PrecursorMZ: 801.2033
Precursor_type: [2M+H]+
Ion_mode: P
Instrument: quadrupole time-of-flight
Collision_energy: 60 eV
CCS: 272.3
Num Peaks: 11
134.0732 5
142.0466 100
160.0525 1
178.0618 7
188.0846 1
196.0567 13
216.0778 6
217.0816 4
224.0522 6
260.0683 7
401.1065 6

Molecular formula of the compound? C19H14F2N4O4
Main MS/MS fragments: 196.0567 C10H8F2NO+, 142.0466 C7H6F2N+
Key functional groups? amide, lactam, benzene ring, aryl fluoride
Can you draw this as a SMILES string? O=C(Nc1ccc(-c2noc(=O)[nH]2)cc1)C1CC(=O)N(c2ccc(F)cc2F)C1
